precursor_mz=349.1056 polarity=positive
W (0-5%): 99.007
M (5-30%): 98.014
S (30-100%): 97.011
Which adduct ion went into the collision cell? [M+H]+
Which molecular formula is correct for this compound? C14H21FN2O3S2
Predicted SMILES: CN(CC1CC(F)CN1Cc1cccs1)C(=O)CS(C)(=O)=O
Which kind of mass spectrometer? Bruker timsTOF Pro 2
Collision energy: 40 eV
CCS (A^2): 170.9
